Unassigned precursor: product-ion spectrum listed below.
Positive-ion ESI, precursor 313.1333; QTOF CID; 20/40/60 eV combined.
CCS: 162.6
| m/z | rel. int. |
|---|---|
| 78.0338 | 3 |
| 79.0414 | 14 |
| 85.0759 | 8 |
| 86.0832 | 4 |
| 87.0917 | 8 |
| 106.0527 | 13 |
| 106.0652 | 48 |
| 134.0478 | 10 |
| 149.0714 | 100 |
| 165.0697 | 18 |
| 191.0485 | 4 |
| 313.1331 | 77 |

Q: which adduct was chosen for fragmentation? [M+H]+. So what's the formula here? C13H20N4O3S. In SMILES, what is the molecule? CC(NC(=O)N1CCN(S(C)(=O)=O)CC1)c1cccnc1.
